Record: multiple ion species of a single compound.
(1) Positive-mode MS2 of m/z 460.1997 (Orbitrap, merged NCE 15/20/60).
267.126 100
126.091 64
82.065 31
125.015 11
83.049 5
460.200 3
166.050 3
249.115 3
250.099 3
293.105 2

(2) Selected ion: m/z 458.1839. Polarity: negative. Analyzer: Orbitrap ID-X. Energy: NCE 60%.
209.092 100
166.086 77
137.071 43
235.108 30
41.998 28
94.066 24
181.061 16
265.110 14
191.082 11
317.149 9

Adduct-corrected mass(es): 459.1924 from 460.1997 as [M+H]+; 459.1912 from 458.1839 as [M-H]-.
1. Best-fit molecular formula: C24H30ClN3O4
2. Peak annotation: from the [M+H]+ precursor, 267.126 C14H20ClN2O+; 126.091 C7H12NO+; 125.015 C7H6Cl+; 83.049 C5H7O+; 82.065 C5H8N+
3. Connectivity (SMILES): CCOC(=O)c1c(C)[nH]c(C(=O)N2CCC(CC(=O)NCc3ccccc3Cl)CC2)c1C
